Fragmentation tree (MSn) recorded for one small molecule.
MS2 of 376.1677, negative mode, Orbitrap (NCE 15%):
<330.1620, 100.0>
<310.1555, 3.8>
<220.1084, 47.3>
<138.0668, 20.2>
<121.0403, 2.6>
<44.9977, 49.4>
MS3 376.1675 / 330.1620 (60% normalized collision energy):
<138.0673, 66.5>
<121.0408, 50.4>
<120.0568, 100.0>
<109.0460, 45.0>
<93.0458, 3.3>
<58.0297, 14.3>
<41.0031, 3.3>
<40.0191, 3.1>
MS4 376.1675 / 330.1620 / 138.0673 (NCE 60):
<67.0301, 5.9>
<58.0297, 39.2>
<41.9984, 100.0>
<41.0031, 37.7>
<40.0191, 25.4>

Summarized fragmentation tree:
C19H23FN3O4-, minus CH2O2 gives C18H21FN3O2-, minus C12H13FO gives C6H8N3O-
1. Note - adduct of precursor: [M+HCOO]-
2. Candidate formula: C18H22FN3O2
3. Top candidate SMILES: c1(CCC(=O)N2CCC(O)(Cc3ccccc3F)CC2)cnc[nH]1
